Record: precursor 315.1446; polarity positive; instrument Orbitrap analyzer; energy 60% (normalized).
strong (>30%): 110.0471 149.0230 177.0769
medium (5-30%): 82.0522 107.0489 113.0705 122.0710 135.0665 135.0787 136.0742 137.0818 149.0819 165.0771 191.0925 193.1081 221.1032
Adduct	[M+H]+
Formula	C16H18N4O3
Smiles	C1CN(c2ncc(NC(=O)COc3ccccc3)cn2)CCO1
Name	N-[2-(MORPHOLIN-4-YL)PYRIMIDIN-5-YL]-2-PHENOXYACETAMIDE
